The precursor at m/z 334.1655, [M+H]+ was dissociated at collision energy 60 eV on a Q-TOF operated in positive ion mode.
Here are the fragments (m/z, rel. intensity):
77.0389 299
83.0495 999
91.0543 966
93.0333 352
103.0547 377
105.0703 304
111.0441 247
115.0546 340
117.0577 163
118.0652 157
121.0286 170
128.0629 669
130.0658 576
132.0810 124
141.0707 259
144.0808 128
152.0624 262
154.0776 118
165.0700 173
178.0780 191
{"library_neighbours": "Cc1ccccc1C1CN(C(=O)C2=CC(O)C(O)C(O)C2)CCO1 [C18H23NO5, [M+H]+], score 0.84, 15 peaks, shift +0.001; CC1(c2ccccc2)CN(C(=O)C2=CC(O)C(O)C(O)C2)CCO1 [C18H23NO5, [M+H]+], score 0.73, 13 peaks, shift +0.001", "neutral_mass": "333.1576", "formula": "C18H23NO5", "fragments": "130.0658 C9H8N+, 128.0629 C10H8+, 103.0547 C8H7+, 91.0543 C7H7+, 83.0495 C5H7O+", "smiles": "CC1CN(C(=O)C2=CC(O)C(O)C(O)C2)CC(c2ccccc2)O1"}
